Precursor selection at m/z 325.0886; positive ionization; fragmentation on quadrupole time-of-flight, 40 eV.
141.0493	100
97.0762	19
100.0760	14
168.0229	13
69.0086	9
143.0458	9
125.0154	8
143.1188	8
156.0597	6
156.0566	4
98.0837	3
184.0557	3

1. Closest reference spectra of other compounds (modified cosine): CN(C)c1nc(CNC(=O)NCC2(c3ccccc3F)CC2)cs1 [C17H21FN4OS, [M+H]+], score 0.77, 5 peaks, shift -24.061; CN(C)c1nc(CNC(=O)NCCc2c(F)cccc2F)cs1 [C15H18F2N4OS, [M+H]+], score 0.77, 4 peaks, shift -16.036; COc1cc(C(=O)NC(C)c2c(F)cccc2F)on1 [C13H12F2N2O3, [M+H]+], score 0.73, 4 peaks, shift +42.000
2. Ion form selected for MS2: [M+H]+
3. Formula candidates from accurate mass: C8H16ClF3N4O4 (+0.3 ppm), C12H16N6OS2 (-4.3 ppm), C16H17FO4S (-5.7 ppm); 83 CHNOPSFCl formulas within 10 ppm
4. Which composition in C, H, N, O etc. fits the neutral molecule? C12H16N6OS2
5. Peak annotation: 168.0229 C6H6N3OS+; 141.0493 C6H9N2S+; 69.0086 C2HN2O+
6. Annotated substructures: urea; thiazole
7. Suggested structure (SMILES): CN(C)c1nc(CNC(=O)Nc2nnc(C3CC3)s2)cs1
